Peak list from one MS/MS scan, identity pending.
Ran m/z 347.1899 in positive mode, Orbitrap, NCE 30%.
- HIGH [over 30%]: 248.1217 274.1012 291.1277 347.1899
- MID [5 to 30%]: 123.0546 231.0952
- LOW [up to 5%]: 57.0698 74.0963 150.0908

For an [M+H]+ ion, the uncharged species has mass 347.1899 - 1.0073 = 346.1826 Da.
Elemental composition C18H26N4OS (-0.3 ppm, RDBE 8), picked from 19 formulas within 5 ppm.
Product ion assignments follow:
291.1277 C14H19N4OS+, loss of butene (C4H8)
274.1012 C14H16N3OS+, loss of C4H11N
248.1217 C13H18N3S+, loss of C5H9NO
231.0952 C13H15N2S+, loss of C5H12N2O
Formula C18H26N4OS - structure C1CN(c2nc3ccccc3s2)CCC1CNC(=O)NC(C)(C)C.
